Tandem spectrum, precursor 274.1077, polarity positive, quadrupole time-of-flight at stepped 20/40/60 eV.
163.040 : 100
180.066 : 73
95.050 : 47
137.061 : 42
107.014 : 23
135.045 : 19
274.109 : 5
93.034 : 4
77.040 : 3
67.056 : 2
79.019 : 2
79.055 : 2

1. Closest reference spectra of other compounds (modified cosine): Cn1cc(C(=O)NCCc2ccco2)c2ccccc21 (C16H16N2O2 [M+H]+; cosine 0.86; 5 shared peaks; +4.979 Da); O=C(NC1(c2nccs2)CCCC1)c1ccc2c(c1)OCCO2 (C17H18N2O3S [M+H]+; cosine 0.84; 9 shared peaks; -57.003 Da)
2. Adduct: [M+H]+
3. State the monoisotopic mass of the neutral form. 273.1001
4. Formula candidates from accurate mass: C15H15NO4 (+1.2 ppm), C9H21Cl2N3O2 (-2.4 ppm), C16H11N5 (-3.7 ppm); 24 CHNOPSFCl formulas within 10 ppm
5. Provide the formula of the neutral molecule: C15H15NO4
6. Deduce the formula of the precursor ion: C15H16NO4+
7. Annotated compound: N-[2-(furan-2-yl)ethyl]-2,3-dihydro-1,4-benzodioxine-6-carboxamide
8. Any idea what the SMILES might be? O=C(NCCc1ccco1)c1ccc2c(c1)OCCO2
